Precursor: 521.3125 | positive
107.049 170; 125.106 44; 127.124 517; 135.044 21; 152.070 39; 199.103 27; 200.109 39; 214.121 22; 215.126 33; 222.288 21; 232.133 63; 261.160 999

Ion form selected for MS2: [2M+H]+. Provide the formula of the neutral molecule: C15H20N2O2. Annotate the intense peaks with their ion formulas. 200.109 C13H14NO+, 127.124 C7H15N2+, 107.049 C7H7O+. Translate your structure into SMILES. c1ccc(O)cc1CC(=O)N1CCC2(CCNC2)C1. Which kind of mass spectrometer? Bruker timsTOF Pro 2. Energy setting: 60 eV. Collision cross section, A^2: 216.8.
